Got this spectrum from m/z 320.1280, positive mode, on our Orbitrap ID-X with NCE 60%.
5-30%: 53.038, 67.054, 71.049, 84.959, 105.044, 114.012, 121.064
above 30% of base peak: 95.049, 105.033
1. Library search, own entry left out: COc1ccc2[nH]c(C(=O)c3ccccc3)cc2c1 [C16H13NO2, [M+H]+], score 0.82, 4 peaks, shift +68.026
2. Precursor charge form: [M+H]+
3. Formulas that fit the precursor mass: C12H18F5NO3 (+0.1 ppm), C20H17NO3 (-0.4 ppm), C9H22FN3O6S (-1.9 ppm), C15H26ClNS2 (+3.8 ppm); 25 CHNOPSFCl formulas within 5 ppm
4. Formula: C20H17NO3
5. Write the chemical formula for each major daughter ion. 105.033 C7H5O+; 95.049 C6H7O+; 67.054 C5H7+
6. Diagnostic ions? 105.033 = benzoyl
7. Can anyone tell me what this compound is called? N-[4-(2-methoxyphenoxy)phenyl]benzamide
8. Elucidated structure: COc1ccccc1Oc1ccc(NC(=O)c2ccccc2)cc1
